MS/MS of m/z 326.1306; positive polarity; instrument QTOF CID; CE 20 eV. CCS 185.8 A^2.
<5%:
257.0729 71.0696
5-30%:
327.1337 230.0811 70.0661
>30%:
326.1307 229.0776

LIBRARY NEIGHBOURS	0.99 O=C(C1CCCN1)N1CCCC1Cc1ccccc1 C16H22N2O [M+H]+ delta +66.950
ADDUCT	[M+H]+
CANDIDATE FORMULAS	C18H16FN3O2 (+2.1 ppm), C10H17F6N3O2 (+2.5 ppm), C11H13F2N9O (+6.8 ppm); 46 CHNOPSFCl formulas within 10 ppm
FORMULA	C18H16FN3O2
FRAGMENTS	257.0729 C14H10FN2O2+, 229.0776 C13H10FN2O+, 70.0661 C4H8N+
GROUPS	amide, secondary amine, benzene ring, pyrrolidine, aryl fluoride
SMILES	O=C(Nc1ccc2nc(-c3ccc(F)cc3)oc2c1)C1CCCN1
